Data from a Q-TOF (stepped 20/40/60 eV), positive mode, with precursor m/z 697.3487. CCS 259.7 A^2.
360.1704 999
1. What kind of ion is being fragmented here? [2M+Na]+
2. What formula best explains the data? C17H24FN3O3
